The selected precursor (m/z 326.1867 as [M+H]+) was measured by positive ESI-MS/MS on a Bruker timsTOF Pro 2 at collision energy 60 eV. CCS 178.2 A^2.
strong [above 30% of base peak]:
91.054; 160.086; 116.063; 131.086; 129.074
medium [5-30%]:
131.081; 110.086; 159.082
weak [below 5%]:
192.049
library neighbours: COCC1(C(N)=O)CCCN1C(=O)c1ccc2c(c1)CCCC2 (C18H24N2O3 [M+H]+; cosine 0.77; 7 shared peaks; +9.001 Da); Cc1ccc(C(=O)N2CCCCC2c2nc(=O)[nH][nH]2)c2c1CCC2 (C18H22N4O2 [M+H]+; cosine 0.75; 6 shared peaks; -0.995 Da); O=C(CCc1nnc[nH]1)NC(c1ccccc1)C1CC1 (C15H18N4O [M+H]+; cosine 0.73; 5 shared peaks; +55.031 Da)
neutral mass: 325.1790
formula: C19H23N3O2
diagnostic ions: 91.054 = benzyl/tropylium
smiles: COC1CC(c2ncc[nH]2)N(C(=O)c2cccc3c2CCCC3)C1
